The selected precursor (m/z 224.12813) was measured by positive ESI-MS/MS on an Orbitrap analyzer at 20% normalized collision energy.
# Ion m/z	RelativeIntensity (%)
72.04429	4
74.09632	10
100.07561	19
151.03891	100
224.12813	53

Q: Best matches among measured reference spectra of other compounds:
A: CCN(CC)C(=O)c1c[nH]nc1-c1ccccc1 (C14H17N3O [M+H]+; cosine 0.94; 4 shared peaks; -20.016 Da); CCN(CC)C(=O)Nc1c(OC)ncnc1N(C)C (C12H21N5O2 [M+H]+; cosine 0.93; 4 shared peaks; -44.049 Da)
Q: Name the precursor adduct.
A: [M+H]+
Q: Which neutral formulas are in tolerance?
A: C12H17NO3 (0.0 ppm), C10H19F2NS (+1.0 ppm), C7H18ClN5O (+3.9 ppm); 4 CHNOPSFCl formulas within 5 ppm
Q: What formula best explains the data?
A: C12H17NO3
Q: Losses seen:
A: C4H11N (diethylamine) to 151.03891
Q: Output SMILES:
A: CCN(CC)C(=O)c1ccc(O)c(OC)c1
Q: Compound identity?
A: Ethamivan
